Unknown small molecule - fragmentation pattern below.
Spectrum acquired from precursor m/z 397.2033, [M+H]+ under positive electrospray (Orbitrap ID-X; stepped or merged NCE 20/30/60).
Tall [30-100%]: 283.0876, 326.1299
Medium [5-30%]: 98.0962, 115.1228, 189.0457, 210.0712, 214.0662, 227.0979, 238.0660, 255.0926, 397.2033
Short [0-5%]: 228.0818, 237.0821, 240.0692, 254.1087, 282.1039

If [M+H]+ is correct, the neutral compound is 397.2033 - 1.0073 = 396.1960 Da.
Formula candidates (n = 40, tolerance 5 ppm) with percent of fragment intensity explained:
C15H33N4O4PS 0.0 ppm, 98%
C22H25FN4O2 -0.3 ppm, 100%
C16H33ClN4O3S -0.4 ppm, 100%
C13H27F2N8O2P -0.6 ppm, 92%
C12H23F3N10O2 +0.7 ppm, 94%
Candidate C22H25FN4O2 preferred (-0.3 ppm, RDBE 12); candidates such as C16H33ClN4O3S achieve the same coverage only with more heteroatom kinds.
Interpreting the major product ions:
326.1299 C18H17FN3O2+, loss of pyrrolidine (C4H9N)
283.0876 C16H12FN2O2+, loss of C6H14N2
255.0926 C15H12FN2O+, loss of C7H14N2O
238.0660 C15H9FNO+, loss of C7H17N3O
237.0821 C15H10FN2+, loss of C7H16N2O2
227.0979 C14H12FN2+, loss of C8H14N2O2
210.0712 C14H9FN+, loss of C8H17N3O2
115.1228 C6H15N2+, loss of C16H11FN2O2
98.0962 C6H12N+, loss of C16H14FN3O2
Structural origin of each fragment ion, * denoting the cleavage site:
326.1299 *CCNC(=O)c1c(C)[nH]c(C=C2C(=O)Nc3ccc(F)cc32)c1C
283.0876 *C(=O)c1c(C)[nH]c(C=C2C(=O)Nc3ccc(F)cc32)c1C
255.0926 *c1c(C)[nH]c(C=C2C(=O)Nc3ccc(F)cc32)c1C
115.1228 *NCCN1CCCC1
Matched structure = Toceranib, C22H25FN4O2, [nH]1c(C)c(C(=O)NCCN2CCCC2)c(C)c1C=C1C(=O)Nc2ccc(F)cc21
